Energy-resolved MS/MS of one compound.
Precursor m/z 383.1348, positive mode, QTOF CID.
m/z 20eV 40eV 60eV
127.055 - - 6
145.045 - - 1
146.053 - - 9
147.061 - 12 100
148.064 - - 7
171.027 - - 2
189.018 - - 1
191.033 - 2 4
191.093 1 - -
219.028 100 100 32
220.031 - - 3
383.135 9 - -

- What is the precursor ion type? [M+H]+
- Formula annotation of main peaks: 219.028 C12H8FOS+
- Formula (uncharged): C20H19FN4OS
- Any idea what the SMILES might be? Cc1cc(C(=O)N2CCN(c3cnccn3)CC2)sc1-c1ccc(F)cc1
- Identify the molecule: 2-{4-[5-(4-fluorophenyl)-4-methylthiophene-2-carbonyl]piperazin-1-yl}pyrazine
